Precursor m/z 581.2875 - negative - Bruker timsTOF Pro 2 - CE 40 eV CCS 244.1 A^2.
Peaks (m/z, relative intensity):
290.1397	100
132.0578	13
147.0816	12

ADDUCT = [2M-H]-
NEUTRAL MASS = 291.1471
FORMULA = C16H21NO4
GROUPS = carboxylic acid; lactam; methoxy; benzene ring
SMILES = CCCCN1C(=O)CC(C(=O)O)C1c1ccc(OC)cc1
NAME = 1-butyl-2-(4-methoxyphenyl)-5-oxopyrrolidine-3-carboxylic acid
